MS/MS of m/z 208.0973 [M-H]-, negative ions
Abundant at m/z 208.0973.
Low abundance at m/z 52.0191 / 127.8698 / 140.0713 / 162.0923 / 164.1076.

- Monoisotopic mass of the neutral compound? 209.1052
- Candidate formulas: C6H16ClN5O (+1.1 ppm), C9H17F2NS (-1.9 ppm), C5H16N5O2P (+2.0 ppm), C11H15NO3 (-3.0 ppm)
- what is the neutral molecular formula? C11H15NO3
- Peak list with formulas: 164.1076 C10H14NO-
- Which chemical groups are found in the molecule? carboxylic acid, amide, piperidine, pyrrolidine
- Enter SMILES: O=C(O)C1C2CCC(C2)N1C(=O)C1CC1
- MS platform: Orbitrap ID-X
- Which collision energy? merged NCE 20/30/60
